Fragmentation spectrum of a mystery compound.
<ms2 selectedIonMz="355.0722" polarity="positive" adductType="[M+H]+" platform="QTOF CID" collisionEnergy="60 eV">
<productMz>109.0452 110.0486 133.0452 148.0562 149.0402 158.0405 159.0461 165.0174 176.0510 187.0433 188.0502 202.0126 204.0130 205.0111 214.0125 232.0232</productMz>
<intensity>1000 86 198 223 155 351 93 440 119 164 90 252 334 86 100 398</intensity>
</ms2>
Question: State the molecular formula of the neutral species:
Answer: C19H12F2N2OS
Question: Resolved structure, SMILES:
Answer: O=c1[nH]c(Cc2ccc(F)cc2)nc2scc(-c3ccc(F)cc3)c12
